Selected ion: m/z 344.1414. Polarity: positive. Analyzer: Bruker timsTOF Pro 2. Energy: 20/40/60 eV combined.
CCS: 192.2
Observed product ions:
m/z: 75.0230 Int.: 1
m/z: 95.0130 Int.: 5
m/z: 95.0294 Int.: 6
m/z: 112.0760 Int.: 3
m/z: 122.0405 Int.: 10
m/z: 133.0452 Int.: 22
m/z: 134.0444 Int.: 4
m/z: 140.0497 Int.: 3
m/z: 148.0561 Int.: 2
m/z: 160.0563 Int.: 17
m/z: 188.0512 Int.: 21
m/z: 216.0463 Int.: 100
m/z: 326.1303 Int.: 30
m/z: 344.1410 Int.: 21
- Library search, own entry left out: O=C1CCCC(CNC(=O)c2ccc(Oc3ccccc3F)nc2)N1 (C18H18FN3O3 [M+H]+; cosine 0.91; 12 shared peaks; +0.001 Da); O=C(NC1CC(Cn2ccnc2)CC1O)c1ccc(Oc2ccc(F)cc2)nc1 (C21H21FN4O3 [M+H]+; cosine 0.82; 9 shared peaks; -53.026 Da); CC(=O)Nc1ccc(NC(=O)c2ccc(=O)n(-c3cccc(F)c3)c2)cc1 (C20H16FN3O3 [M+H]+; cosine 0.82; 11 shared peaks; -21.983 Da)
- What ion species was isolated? [M+H]+
- Possible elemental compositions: C13H21F4N3OS (-0.1 ppm), C10H20ClF2N7O2 (+1.8 ppm), C18H18FN3O3 (+2.6 ppm), C15H23Cl2N5 (+3.1 ppm), C13H16F3N7O (-7.9 ppm); 60 CHNOPSFCl formulas within 10 ppm
- Best-fit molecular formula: C18H18FN3O3
- Peak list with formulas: 326.1303 C18H17FN3O2+, 216.0463 C12H7FNO2+, 188.0512 C11H7FNO+, 160.0563 C10H7FN+, 95.0294 C6H4F+
- Output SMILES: O=C1CCCC(CNC(=O)c2ccc(Oc3ccc(F)cc3)nc2)N1
